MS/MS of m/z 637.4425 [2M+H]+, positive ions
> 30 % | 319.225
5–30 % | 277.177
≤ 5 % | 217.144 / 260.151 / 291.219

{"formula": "C16H26N6O", "name": "(3aR,7aS)-5-(5,6-diethyl-1,2,4-triazin-3-yl)-1-(propan-2-yl)-octahydro-1H-imidazo[4,5-c]pyridin-2-one", "smiles": "CCc1nnc(N2CCC3C(C2)NC(=O)N3C(C)C)nc1CC", "instrument": "Bruker timsTOF Pro 2", "collision_energy": "20/40/60 eV combined", "ccs": "242.0"}
